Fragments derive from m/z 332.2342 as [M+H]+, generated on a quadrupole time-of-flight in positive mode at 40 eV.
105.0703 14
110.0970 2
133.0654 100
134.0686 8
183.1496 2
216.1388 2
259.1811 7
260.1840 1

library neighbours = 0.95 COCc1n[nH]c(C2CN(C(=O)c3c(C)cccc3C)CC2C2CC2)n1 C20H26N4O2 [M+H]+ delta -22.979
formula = C19H29N3O2
fragments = 259.1811 C16H23N2O+, 133.0654 C9H9O+, 105.0703 C8H9+
groups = amide, tertiary amine, benzene ring, piperidine
smiles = Cc1cccc(C)c1C(=O)NCC1CCN(CC(=O)N(C)C)CC1
